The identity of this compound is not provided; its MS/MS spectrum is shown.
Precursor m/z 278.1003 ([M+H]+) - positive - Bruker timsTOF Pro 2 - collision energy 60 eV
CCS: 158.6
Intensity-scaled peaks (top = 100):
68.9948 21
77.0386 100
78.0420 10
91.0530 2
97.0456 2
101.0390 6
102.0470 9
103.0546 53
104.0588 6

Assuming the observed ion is [M+H]+, M is 278.1003 - 1.0073 = 277.0930 Da.
Elemental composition C12H14F3NO3 (+1.6 ppm, RDBE 5), picked from 24 formulas within 10 ppm.
So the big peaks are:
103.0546 C8H7+, loss of C4H8F3NO3
101.0390 C8H5+, loss of C4H10F3NO3
77.0386 C6H5+, loss of C6H10F3NO3; phenyl
68.9948 CF3+, loss of C11H15NO3
Portions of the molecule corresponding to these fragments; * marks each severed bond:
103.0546 *c1ccc(C(*)C)cc1
101.0390 *c1ccc(C(*)C)cc1
77.0386 *c1ccc(*)cc1
68.9948 *C(F)(F)F
Everything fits 2-methoxy-N-{1-[4-(trifluoromethoxy)phenyl]ethyl}acetamide, C12H14F3NO3, SMILES COCC(=O)NC(C)c1ccc(OC(F)(F)F)cc1.
